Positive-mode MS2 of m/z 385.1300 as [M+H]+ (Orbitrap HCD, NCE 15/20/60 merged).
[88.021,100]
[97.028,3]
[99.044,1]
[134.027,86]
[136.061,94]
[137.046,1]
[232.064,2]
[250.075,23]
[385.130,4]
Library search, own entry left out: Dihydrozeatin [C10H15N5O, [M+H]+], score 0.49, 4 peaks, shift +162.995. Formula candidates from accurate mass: C11H21FN6O6S (0.0 ppm), C13H18FN8O3P (+1.0 ppm), C21H24Cl2F2 (+1.1 ppm), C14H20N6O5S (+3.0 ppm), C8H18F5N8O2P (+4.4 ppm); 70 CHNOPSFCl formulas within 5 ppm. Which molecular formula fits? C14H20N6O5S. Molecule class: Nucleosides, nucleotides, and analogues > 5-deoxyribonucleosides > 5-deoxy-5-thionucleosides. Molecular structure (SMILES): Nc1ncnc2c1ncn2C1OC(CSCCC(N)C(=O)O)C(O)C1O. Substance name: S-adenosylhomocysteine. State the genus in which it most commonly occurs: Homo.
